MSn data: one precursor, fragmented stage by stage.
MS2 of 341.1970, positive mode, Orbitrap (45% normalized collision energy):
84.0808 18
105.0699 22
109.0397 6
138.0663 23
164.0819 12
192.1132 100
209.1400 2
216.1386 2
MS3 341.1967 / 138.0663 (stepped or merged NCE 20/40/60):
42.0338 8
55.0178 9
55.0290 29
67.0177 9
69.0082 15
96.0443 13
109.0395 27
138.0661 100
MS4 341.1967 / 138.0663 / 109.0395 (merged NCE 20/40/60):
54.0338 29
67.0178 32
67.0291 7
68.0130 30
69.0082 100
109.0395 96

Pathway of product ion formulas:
C19H25N4O2+, minus C13H17NO gives C6H8N3O+, minus CH3N gives C5H5N2O+
Adduct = [M+H]+
Formula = C19H24N4O2
Smiles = Cc1ccc(CC(=O)NC2CCCN(c3nc(C)cc(=O)[nH]3)C2)cc1
